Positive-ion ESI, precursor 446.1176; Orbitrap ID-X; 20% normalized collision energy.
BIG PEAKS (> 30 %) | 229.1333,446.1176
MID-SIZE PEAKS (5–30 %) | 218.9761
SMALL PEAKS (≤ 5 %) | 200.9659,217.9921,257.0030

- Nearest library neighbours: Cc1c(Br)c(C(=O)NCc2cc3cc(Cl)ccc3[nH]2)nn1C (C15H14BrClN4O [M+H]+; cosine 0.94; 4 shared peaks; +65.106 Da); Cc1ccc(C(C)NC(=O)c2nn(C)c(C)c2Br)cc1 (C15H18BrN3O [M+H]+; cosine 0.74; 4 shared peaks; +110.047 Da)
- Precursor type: [M+H]+
- What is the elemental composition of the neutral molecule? C20H24BrN5O2
- If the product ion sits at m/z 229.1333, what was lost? C6H8BrN3O
- Connectivity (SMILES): Cn1nc(C(=O)NN=C(C)c2ccc(NC(=O)C3CCCC3)cc2)c(Br)c1C
